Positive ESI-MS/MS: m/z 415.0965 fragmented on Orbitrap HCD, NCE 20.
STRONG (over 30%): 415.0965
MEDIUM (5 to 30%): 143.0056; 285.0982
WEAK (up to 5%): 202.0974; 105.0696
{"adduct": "[M+H]+", "formula": "C20H16ClFN4O3", "smiles": "CCOc1ccc(-n2ccn3c(=O)n(Cc4c(F)cccc4Cl)nc3c2=O)cc1"}
